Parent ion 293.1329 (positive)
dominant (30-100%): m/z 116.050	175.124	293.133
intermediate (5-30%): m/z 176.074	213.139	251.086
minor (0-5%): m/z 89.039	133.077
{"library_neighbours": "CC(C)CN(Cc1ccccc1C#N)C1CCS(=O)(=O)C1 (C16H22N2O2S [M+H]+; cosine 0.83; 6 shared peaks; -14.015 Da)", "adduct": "[M+H]+", "candidate_formulas": "C14H25ClO2S (-2.6 ppm), C15H20N2O2S (+3.7 ppm), C7H16F4N6O2 (-5.0 ppm), C13H22FO4P (+5.6 ppm); 30 CHNOPSFCl formulas within 10 ppm", "formula": "C15H20N2O2S", "fragments": "213.139 C14H17N2+; 175.124 C11H15N2+; 116.050 C8H6N+", "rdbe": "7", "smiles": "c1ccc(CN(CCC)C2CCS(=O)(=O)C2)c(C#N)c1", "instrument": "Bruker timsTOF Pro 2", "collision_energy": "20 eV"}
